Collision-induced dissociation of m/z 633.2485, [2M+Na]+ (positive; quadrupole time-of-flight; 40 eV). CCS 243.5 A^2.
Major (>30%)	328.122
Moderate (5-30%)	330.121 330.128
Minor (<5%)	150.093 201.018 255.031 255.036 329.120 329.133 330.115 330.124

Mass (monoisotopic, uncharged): 305.1310
Precursor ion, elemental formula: C28H38N10NaO2S2+
Which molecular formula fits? C14H19N5OS
Total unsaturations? 8
Which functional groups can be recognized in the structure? amide; thioether; pyridine
Translate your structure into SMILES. CCN(CC)C(=O)C(C)Sc1n[nH]c(-c2ccccn2)n1
